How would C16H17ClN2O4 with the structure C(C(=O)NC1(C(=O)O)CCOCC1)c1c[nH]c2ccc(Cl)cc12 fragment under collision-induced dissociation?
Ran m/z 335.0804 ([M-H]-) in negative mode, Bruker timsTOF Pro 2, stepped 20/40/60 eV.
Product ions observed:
**S (>30%)** 144.0667 [C6H10NO3-]
**M (5-30%)** 162.0111 [C9H5ClN-] / 190.0063 [C10H5ClNO-] / 335.0804 [C16H16ClN2O4-]
**W (<5%)** 291.0895 [C15H16ClN2O2-]
CCS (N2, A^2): 179.6
